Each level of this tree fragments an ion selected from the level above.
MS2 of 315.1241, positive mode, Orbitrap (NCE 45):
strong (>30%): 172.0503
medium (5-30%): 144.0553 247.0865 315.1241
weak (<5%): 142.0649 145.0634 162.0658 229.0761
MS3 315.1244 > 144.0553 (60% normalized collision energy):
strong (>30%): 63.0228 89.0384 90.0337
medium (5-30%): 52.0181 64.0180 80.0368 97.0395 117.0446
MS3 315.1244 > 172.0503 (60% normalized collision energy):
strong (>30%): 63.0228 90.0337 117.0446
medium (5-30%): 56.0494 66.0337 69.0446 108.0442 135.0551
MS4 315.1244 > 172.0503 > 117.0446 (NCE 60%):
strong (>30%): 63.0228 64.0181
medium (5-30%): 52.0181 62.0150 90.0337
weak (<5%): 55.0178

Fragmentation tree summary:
C19H15N4O+ -(C11H9NO)-> C8H6N3+
C19H15N4O+ -(C10H9N)-> C9H6N3O+ -(C2HNO)-> C7H5N2+
By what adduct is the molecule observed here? [M+H]+
From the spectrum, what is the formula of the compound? C19H14N4O
Give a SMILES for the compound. O=C(Nc1ccc2ccccc2c1)c1ccc(-n2cccn2)nc1
